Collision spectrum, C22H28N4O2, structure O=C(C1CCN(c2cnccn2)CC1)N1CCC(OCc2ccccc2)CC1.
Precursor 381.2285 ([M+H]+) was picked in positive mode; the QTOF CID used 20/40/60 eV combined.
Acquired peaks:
<peaks>
• 91.0552 16
• 108.0565 28
• 134.0724 8
• 160.0880 6
• 162.1034 24
• 172.0879 3
• 190.0985 51
• 381.2305 100
</peaks>
Collision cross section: 191.1
